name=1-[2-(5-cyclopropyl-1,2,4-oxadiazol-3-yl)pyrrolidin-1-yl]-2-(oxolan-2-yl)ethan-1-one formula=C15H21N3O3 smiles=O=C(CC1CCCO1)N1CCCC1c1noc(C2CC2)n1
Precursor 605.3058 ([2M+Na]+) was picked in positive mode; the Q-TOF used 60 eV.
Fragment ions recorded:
> 70.065;21
> 133.037;4
> 177.066;3
> 204.100;4
> 314.148;100
Collision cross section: 236.8
